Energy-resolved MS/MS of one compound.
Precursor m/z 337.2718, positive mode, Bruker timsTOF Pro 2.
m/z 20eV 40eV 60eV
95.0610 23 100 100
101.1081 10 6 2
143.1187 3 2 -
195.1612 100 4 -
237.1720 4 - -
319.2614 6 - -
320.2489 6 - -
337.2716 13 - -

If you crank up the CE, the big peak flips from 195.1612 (C10H19N4+) to 95.0610 (C5H7N2+).
Adduct: [M+H]+
Fragments: 195.1612 C10H19N4+, 101.1081 C5H13N2+, 95.0610 C5H7N2+
Formula: C17H32N6O
Smiles: CC(C)CC(CN)NC(=O)N1CCCN(Cc2cnn(C)c2)CC1
Name: N-(1-amino-4-methylpentan-2-yl)-4-[(1-methyl-1H-pyrazol-4-yl)methyl]-1,4-diazepane-1-carboxamide
